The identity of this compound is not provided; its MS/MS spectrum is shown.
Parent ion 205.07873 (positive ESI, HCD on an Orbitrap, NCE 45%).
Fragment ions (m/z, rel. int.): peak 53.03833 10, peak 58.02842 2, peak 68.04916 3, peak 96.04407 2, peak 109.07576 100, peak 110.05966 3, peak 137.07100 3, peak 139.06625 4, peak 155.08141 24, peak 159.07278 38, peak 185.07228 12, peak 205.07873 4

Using [M+H]+, the arithmetic 205.07873 - 1.0073 gives 204.0715 Da for M.
5 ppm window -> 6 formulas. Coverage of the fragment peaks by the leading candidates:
C9H14FO2P -0.4 ppm, 30%
C8H10F2N2O2 +2.1 ppm, 100%
C11H12N2S -3.3 ppm, 56%
The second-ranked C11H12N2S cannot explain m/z 159.07278, whereas C8H10F2N2O2 assigns it as C7H9F2N2+.
Going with C8H10F2N2O2 here - most fragments fit it, +2.1 ppm off, RDBE 4.
Fragment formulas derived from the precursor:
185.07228 C8H10FN2O2+, loss of hydrogen fluoride (FH)
159.07278 C7H9F2N2+, loss of formic acid (or H2O + CO) (CH2O2)
155.08141 C7H11N2O2+, loss of CF2
139.06625 C7H8FN2+, loss of CH3FO2
137.07100 C7H9N2O+, loss of CH2F2O
109.07576 C6H9N2+, loss of C2H2F2O2
Correct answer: Cc1nn(C(F)F)c(C)c1CC(=O)O with formula C8H10F2N2O2
